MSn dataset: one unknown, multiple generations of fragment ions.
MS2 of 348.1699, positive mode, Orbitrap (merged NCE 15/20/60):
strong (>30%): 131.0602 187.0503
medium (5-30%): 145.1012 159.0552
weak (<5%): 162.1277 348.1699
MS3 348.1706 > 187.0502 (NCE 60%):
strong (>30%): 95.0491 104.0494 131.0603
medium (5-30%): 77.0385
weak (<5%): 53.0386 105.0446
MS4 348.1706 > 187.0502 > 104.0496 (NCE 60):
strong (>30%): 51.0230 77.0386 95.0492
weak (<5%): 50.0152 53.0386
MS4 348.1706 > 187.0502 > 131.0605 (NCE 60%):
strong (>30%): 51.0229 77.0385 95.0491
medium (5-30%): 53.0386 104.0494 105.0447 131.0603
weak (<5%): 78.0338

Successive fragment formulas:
C21H22N3O2+ -(C11H15N)-> C10H7N2O2+ -(C3HNO2)-> C7H6N+
C21H22N3O2+ -(C11H15N)-> C10H7N2O2+ -(C2O2)-> C8H7N2+
Fragmented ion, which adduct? [M+H]+. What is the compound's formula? C21H21N3O2. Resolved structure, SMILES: CC1(C)CN(C(=O)Cn2c(=O)cnc3ccccc32)C1c1ccccc1.
